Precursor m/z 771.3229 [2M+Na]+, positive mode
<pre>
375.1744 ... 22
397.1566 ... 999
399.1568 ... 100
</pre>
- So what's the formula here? C20H26N2O3S
- MS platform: Bruker timsTOF Pro 2
- Which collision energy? 40 eV
- Collision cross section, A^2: 277.6
